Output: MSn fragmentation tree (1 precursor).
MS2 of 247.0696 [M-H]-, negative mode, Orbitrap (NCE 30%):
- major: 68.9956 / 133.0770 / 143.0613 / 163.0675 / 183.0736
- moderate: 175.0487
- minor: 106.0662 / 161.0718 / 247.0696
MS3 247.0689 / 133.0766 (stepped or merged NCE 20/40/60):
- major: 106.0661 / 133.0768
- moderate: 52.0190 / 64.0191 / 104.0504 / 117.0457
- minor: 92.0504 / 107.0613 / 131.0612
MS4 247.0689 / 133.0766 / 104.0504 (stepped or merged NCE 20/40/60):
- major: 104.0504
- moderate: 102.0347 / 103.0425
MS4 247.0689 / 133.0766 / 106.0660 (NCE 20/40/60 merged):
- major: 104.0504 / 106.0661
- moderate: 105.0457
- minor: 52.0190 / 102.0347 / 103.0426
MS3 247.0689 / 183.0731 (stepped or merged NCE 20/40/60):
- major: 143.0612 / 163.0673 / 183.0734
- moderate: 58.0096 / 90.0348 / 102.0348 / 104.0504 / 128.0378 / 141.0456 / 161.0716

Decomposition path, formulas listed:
C10H10F3N2O2-, minus C2HF3O2 gives C8H9N2-, minus CH3N gives C7H6N-
C10H10F3N2O2-, minus C2HF3O2 gives C8H9N2-, minus CHN gives C7H8N-
C10H10F3N2O2-, minus CHFO2 gives C9H9F2N2-
Q: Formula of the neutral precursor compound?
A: C10H11F3N2O2
Q: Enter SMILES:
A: CC(C(=O)O)n1nc(C(F)(F)F)c2c1CCC2
